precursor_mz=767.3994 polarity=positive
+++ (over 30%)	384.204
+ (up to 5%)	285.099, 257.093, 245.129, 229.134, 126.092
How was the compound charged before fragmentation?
[2M+H]+
Monoisotopic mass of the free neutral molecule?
383.1957
What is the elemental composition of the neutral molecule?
C20H25N5O3
Formula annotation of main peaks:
384.204 C20H26N5O3+; 285.099 C14H13N4O3+
Groups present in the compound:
amide, benzene ring, piperidine
Exam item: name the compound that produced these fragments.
N-[4-(4-methylpiperidine-1-carbonyl)phenyl]-1-(oxolan-3-yl)-1H-1,2,3-triazole-4-carboxamide
Elucidated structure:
C1OCCC1n1cc(C(=O)Nc2ccc(C(=O)N3CCC(C)CC3)cc2)nn1
Instrument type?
Bruker timsTOF Pro 2
CE:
stepped 20/40/60 eV
Collision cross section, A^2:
290.3
